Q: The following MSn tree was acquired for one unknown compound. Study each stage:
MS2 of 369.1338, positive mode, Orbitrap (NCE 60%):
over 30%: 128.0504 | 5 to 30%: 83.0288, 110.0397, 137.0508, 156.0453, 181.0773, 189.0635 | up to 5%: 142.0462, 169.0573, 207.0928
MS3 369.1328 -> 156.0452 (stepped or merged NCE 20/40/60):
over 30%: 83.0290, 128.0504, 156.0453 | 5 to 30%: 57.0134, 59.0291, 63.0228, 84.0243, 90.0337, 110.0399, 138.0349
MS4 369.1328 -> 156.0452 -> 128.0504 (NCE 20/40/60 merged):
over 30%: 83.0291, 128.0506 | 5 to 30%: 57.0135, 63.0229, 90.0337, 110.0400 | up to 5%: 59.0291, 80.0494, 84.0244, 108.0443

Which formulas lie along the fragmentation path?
C17H17F4N4O+ -(C7H11F4N3)-> C10H6NO+ -(CO)-> C9H6N+
ADDUCT: [M+H]+
FORMULA: C17H16F4N4O
SMILES: Cc1cnc(C(=O)N2CCN(c3ccc(C(F)(F)F)cn3)CC2)c(F)c1
